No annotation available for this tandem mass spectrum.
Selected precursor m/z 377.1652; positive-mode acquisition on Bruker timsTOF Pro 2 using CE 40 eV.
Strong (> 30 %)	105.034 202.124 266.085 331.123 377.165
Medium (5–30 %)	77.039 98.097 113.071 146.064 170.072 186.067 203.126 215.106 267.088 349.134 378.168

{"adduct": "[M+H]+", "formula": "C18H24N4O3S", "groups": "amide, sulfonamide, benzene ring, pyrazole", "smiles": "CCn1nccc1NC(=O)c1ccc(S(=O)(=O)N2CCCCCC2)cc1", "name": "4-(azepane-1-sulfonyl)-N-(1-ethyl-1H-pyrazol-5-yl)benzamide"}
